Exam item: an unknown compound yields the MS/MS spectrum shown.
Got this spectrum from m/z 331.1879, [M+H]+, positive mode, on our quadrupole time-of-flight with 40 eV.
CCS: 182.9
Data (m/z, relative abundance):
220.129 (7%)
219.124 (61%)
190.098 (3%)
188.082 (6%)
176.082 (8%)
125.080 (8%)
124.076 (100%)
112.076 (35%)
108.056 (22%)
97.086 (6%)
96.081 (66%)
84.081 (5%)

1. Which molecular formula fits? C16H22N6O2
2. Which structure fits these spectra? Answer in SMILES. CCCc1noc(CN2CCC(C(=O)Nc3ncccn3)CC2)n1
